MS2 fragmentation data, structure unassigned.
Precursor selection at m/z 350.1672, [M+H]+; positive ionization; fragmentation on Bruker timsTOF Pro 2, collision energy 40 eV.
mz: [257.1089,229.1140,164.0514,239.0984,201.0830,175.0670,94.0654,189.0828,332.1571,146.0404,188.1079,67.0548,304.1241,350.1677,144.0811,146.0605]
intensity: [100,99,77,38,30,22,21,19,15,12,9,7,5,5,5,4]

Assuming [M+H]+, what neutral mass results? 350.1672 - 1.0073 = 349.1599 Da.
With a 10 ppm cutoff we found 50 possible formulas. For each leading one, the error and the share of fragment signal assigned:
C18H21F2N3O2 -0.7 ppm, 91%
C9H23F3N7O2P -1.1 ppm, 91%
C21H20FN3O +2.5 ppm, 99%
C11H18F3N9O +3.7 ppm, 86%
C18H24FN3OS -7.1 ppm, 87%
Top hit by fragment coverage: C21H20FN3O [+2.5 ppm, RDBE 13]
Which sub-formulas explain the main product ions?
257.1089 C15H14FN2O+, loss of C6H7N
239.0984 C15H12FN2+, loss of C6H9NO
229.1140 C14H14FN2+, loss of C7H7NO
201.0830 C12H10FN2+, loss of C9H11NO
175.0670 C10H8FN2+, loss of C11H13NO
Answer: 1-(7-fluoroquinolin-2-yl)-N-phenylpiperidine-3-carboxamide; C21H20FN3O; O=C(Nc1ccccc1)C1CCCN(c2ccc3ccc(F)cc3n2)C1
